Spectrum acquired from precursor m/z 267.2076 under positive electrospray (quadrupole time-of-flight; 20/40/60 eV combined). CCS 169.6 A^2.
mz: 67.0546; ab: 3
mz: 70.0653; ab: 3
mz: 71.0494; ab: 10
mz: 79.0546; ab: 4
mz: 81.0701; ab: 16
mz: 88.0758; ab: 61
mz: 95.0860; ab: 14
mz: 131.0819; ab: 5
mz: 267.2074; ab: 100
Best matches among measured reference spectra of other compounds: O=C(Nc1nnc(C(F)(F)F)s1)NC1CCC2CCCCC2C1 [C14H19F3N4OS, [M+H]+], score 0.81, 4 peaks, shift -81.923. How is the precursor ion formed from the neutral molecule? [M+H]+. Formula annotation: C15H26N2O2. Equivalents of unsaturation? 4. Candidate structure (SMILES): O=C(NC1CCOC1)NC1CCC2CCCCC2C1.
